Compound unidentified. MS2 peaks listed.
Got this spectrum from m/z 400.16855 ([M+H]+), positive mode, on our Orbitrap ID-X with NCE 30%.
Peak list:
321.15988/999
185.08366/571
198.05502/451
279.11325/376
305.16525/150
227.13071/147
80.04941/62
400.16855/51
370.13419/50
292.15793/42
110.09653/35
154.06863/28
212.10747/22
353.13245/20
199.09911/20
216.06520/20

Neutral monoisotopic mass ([M+H]+): 400.16855 - 1.0073 = 399.1613 Da
Candidates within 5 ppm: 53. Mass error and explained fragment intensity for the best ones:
C11H23F2N9O3S 0.0 ppm, 87%
C21H25N3O3S -1.0 ppm, 100%
C16H26ClN7OS +1.2 ppm, 94%
C15H26N7O2PS +1.6 ppm, 94%
C14H22FN9O2S +2.9 ppm, 94%
Fragment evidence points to C21H25N3O3S; deviation -1.0 ppm, 11 rings plus double bonds.
How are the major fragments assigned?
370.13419 C20H22N2O3S+, loss of CH4N
321.15988 C20H21N2O2+, loss of CH5NOS
305.16525 C20H21N2O+, loss of CH5NO2S
292.15793 C19H20N2O+, loss of C2H6NO2S
279.11325 C17H15N2O2+, loss of C4H11NOS
227.13071 C15H17NO+, loss of C6H9N2O2S
198.05502 C12H8NO2+, loss of C9H18N2OS
185.08366 C12H11NO+, loss of C9H15N2O2S
80.04941 C5H6N+, loss of C16H20N2O3S
Fragment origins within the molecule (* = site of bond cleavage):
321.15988 *CCCC1(C*)CCCN1C(=O)c1cccc(Oc2ccccn2)c1
198.05502 *C(=O)c1cccc(Oc2ccccn2)c1
80.04941 *c1ccccn1
Verdict: c1cccc(Oc2cccc(C(=O)N3CCCC34CCCS(=O)(=NC)C4)c2)n1 (formula C21H25N3O3S).
Mirror-image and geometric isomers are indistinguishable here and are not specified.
